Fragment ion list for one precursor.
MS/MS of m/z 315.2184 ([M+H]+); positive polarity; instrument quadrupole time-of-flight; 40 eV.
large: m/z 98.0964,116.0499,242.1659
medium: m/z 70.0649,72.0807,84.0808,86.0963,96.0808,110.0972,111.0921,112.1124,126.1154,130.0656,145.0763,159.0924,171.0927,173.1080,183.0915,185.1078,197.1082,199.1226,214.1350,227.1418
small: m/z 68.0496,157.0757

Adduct [M+H]+ -> M = 315.2184 - 1.0073 = 314.2111 Da
10 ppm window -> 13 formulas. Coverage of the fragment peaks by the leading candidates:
C18H26N4O +1.5 ppm, 99%
C8H24F2N10O +2.7 ppm, 65%
C13H26F4N4 +5.6 ppm, 38%
C11H23FN10 +6.4 ppm, 64%
Fragment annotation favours C18H26N4O, with a +1.5 ppm error and RDBE of 8.
Interpreting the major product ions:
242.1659 C15H20N3+, loss of C3H7NO
185.1078 C12H13N2+, loss of C6H14N2O
173.1080 C11H13N2+, loss of C7H14N2O
116.0499 C8H6N+, loss of C10H21N3O
98.0964 C6H12N+, loss of C12H15N3O
Fragment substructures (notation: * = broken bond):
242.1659 *C(C)N1CCCN(Cc2ccc(C#N)cc2)CC1
116.0499 *Cc1ccc(C#N)cc1
Structure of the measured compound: 2-{4-[(4-cyanophenyl)methyl]-1,4-diazepan-1-yl}-N,N-dimethylpropanamide, C18H26N4O, CC(C(=O)N(C)C)N1CCCN(Cc2ccc(C#N)cc2)CC1.
